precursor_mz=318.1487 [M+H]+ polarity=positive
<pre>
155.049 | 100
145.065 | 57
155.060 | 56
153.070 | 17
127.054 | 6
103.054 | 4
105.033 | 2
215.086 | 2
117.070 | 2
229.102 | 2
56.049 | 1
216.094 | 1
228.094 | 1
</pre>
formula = C21H19NO2
groups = amide, benzene ring, morpholine
smiles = O=C(c1ccc2ccccc2c1)N1CCOC(c2ccccc2)C1
instrument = Orbitrap ID-X
collision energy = NCE 60%
